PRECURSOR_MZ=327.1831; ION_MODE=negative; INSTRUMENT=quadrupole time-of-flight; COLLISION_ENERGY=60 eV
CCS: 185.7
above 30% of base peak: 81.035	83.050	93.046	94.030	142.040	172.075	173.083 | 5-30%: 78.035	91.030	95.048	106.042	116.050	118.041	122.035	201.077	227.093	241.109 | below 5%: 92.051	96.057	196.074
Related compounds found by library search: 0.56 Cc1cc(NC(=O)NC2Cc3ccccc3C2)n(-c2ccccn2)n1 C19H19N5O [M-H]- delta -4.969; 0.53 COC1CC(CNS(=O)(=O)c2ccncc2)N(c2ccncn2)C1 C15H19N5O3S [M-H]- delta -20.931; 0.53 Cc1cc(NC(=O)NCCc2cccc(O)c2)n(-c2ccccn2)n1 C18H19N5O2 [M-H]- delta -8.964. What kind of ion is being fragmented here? [M-H]-. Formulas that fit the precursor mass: C10H26ClFN8O (+0.5 ppm), C18H24N4O2 (+1.4 ppm), C13H25ClN8 (+4.0 ppm), C13H22F2N8 (-9.7 ppm); 30 CHNOPSFCl formulas within 10 ppm. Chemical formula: C18H24N4O2. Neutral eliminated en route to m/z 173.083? C9H14O2. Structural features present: amide; pyridine; pyrazole. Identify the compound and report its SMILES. CCC(OC1CCCC1)C(=O)Nc1cc(C)nn1-c1ccncc1.
